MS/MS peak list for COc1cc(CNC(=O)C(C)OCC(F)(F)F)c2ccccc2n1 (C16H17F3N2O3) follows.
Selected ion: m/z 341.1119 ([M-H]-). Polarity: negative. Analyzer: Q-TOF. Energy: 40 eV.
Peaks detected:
strong (>30%): 68.9966 [CF3-] 79.0006 [C2HF2O-] 99.0071 [C2H2F3O-] 143.0378 [C9H5NO-] 158.0610 [C10H8NO-] 182.0485 [C11H6N2O-] 197.0714 [C12H9N2O-]
medium (5-30%): 169.0402 [C10H5N2O-] 172.0776 197.0342 209.0734 211.0520
